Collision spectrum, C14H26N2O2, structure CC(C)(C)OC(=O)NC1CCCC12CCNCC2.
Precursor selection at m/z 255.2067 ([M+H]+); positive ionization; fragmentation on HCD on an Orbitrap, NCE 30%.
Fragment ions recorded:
peaks = [(44.049, 4.1, "C2H6N+"), (138.128, 26.3, "C9H16N+"), (155.154, 58.6, "C9H19N2+"), (199.144, 100.0, "C10H19N2O2+"), (255.207, 2.5, "C14H27N2O2+")]
